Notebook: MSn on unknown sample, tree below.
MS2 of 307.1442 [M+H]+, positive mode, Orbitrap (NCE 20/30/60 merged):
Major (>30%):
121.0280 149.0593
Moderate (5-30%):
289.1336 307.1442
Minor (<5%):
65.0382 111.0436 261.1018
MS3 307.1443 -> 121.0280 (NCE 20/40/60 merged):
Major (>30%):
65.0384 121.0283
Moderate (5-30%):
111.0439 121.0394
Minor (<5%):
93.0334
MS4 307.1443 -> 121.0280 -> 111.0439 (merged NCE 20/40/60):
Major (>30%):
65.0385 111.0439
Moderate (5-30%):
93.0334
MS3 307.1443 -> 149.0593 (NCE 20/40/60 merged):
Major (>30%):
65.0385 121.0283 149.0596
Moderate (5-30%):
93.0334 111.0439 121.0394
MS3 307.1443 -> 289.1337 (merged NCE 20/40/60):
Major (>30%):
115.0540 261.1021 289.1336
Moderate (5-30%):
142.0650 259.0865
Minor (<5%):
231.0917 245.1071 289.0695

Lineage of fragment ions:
C19H19N2O2+ -(C12H14N2)-> C7H5O2+
C19H19N2O2+ -(C10H10N2)-> C9H9O2+
C19H19N2O2+ -(H2O)-> C19H17N2O+
Formula: C19H18N2O2
Smiles: CCOc1ccc(C(=O)Nc2cccc3ccc(C)nc23)cc1
Name: 4-ethoxy-N-(2-methylquinolin-8-yl)benzamide
